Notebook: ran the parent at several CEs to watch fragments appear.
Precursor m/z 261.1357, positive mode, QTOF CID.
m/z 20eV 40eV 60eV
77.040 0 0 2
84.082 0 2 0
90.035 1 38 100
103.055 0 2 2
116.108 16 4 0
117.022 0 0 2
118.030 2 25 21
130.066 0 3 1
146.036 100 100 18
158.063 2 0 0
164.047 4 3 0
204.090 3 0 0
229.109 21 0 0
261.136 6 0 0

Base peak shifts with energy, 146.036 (C7H4N3O+) first, then 90.035 (C6H4N+) at the top of the ramp.
1. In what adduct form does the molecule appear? [M+H]+
2. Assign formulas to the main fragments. 229.109 C12H13N4O+, 146.036 C7H4N3O+, 116.108 C6H14NO+, 90.035 C6H4N+
3. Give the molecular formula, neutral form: C13H16N4O2
4. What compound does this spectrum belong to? N-cyclopropyl-N-(2-methoxyethyl)-1H-1,2,3-benzotriazole-7-carboxamide
5. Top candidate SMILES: COCCN(C(=O)c1cccc2nn[nH]c12)C1CC1
